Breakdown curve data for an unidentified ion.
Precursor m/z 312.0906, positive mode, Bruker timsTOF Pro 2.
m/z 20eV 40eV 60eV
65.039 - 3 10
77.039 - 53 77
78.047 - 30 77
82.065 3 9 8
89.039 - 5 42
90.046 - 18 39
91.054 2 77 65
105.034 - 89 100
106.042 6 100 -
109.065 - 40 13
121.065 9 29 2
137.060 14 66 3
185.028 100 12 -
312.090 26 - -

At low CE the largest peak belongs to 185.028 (C8H9O3S+); by high CE, 105.034 (C7H5O+) is largest.
ADDUCT	[M+H-CH3OH]+
FRAGMENTS	185.028 C8H9O3S+, 137.060 C8H9O2+, 121.065 C8H9O+, 109.065 C7H9O+, 106.042 C7H6O+, 105.034 C7H5O+, 91.054 C7H7+, 90.046 C7H6+
FORMULA	C15H21NO6S
SMILES	COCc1ccc(OC)c(S(=O)(=O)N2CCCCC2C(=O)O)c1
